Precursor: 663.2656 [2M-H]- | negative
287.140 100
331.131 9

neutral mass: 332.1372
formula: C17H20N2O5
precursor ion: C34H39N4O10-
smiles: CC(=O)NCC1CN(Cc2ccc3oc(C(=O)O)cc3c2)CCO1
name: 5-{[2-(acetamidomethyl)morpholin-4-yl]methyl}-1-benzofuran-2-carboxylic acid
instrument: Bruker timsTOF Pro 2
collision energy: 40 eV
ccs: 258.9
